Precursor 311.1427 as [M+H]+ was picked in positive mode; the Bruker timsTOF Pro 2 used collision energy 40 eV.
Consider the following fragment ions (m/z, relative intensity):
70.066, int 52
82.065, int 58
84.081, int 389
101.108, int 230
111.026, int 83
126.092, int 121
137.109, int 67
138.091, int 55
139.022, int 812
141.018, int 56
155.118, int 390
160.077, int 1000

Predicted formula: C15H22N2O3S
Which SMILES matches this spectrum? Cc1ccc(S(=O)(=O)CCC(=O)N2CCC(CN)C2)cc1
